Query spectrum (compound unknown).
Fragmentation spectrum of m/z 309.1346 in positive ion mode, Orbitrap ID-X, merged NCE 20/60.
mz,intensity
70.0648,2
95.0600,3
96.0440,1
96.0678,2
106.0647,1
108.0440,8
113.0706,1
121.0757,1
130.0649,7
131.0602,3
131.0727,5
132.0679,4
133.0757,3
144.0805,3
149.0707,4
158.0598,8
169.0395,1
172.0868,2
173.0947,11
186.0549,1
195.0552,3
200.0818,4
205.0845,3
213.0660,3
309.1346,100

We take [M+H]+, so the intact neutral weighs 309.1346 - 1.0073 = 308.1273 Da.
5 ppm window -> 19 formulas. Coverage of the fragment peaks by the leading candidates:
C17H16N4O2 0.0 ppm, 97%
C8H18FN8O2P -0.4 ppm, 96%
C12H17ClN8 +2.8 ppm, 66%
C14H17FN4O3 -3.7 ppm, 92%
C10H13FN10O +5.0 ppm, 92%
Fragment-based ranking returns C17H16N4O2; error = 0.0 ppm, RDBE = 12.
Main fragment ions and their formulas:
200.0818 C11H10N3O+, loss of C6H7NO
195.0552 C12H7N2O+, loss of C5H10N2O
173.0947 C10H11N3+, loss of C7H6NO2
108.0440 C6H6NO+, loss of C11H11N3O
95.0600 C5H7N2+, loss of C12H10N2O2
Hit: 6-(3,5-DIMETHYL-1H-PYRAZOL-1-YL)-N-(4-HYDROXYPHENYL)PYRIDINE-3-CARBOXAMIDE, C17H16N4O2, Cc1cc(C)n(-c2ccc(C(=O)Nc3ccc(O)cc3)cn2)n1
